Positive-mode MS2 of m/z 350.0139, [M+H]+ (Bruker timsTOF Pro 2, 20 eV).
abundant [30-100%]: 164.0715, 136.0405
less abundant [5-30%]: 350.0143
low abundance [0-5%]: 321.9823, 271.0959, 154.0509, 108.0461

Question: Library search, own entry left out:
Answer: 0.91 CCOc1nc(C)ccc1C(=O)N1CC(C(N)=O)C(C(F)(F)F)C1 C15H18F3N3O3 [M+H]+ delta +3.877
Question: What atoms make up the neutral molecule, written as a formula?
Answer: C14H12BrN3O3
Question: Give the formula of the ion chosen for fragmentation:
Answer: C14H13BrN3O3+
Question: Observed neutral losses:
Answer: C2H4 (ethylene) to 321.9823
Question: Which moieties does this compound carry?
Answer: pyridine, furan, aryl bromide
Question: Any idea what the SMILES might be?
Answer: CCOc1nc(C)ccc1-c1nc(-c2ccc(Br)o2)no1
